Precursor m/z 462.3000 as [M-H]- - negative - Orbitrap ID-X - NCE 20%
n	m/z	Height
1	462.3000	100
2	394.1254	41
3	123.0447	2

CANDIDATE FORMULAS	C22H45N3O5S (-1.5 ppm), C18H41F4N7S (-1.6 ppm), C30H41NO3 (-3.0 ppm), C25H44F3NOS (-5.0 ppm); 29 CHNOPSFCl formulas within 5 ppm
FORMULA	C30H41NO3
SMILES	CCC=CCC=CCC=CCC=CCC=CCC=CCCC(=O)NCCc1ccc(O)c(O)c1
NAME	dopamine-C22:6
